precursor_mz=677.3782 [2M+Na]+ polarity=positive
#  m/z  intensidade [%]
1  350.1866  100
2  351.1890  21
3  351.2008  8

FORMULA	C19H25N3O2
INSTRUMENT	Bruker timsTOF Pro 2
COLLISION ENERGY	20 eV
CCS	289.4
